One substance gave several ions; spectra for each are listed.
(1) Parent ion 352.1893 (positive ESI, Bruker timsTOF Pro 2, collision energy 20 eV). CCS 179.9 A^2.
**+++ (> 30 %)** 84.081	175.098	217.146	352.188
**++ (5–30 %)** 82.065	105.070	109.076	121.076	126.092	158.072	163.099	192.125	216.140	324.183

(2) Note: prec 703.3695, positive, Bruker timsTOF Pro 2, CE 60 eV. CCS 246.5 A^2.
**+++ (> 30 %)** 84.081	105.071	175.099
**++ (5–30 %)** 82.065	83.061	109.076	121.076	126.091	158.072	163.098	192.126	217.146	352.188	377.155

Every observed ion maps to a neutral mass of 351.1820 from 352.1893 as [M+H]+, 351.1811 from 703.3695 as [2M+H]+.
formula: C18H21N7O
fragments: from the [2M+H]+ precursor, 126.091 C7H12NO+, 109.076 C6H9N2+, 105.071 C8H9+, 84.081 C5H10N+, 82.065 C5H8N+
name: 3-phenyl-1-[4-({[1,2,3,4]tetrazolo[1,5-b]pyridazin-6-yl}amino)piperidin-1-yl]propan-1-one
smiles: O=C(CCc1ccccc1)N1CCC(Nc2ccc3nnnn3n2)CC1
